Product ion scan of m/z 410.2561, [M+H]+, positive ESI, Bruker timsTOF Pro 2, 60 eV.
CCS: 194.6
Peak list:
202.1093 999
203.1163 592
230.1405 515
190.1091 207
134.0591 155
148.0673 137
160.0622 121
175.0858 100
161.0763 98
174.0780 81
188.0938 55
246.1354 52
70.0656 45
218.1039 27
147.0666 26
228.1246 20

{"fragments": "230.1405 C12H16N5+, 202.1093 C10H12N5+, 190.1091 C9H12N5+, 174.0780 C8H8N5+, 160.0622 C7H6N5+", "diagnostic_ions": "70.0656 = pyrrolinium (proline/pyrrolidine immonium)", "formula": "C23H31N5O2", "smiles": "Cc1cc(C(C)(C)C)ccc1OCC(O)Cn1cnc2c(N3CCCC3)ncnc21"}
